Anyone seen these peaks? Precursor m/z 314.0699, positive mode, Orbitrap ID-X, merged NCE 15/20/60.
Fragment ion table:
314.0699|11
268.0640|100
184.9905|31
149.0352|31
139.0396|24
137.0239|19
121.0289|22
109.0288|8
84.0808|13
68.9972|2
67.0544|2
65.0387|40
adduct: [M+H]+
neutral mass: 313.0620
precursor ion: C13H16NO6S+
neutral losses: CH2O2 (formic acid (or H2O + CO)) to 268.0640
formula: C13H15NO6S
groups: carboxylic acid; sulfonamide; benzene ring; pyrrolidine
smiles: CC1CCC(C(=O)O)N1S(=O)(=O)c1ccc2c(c1)OCO2
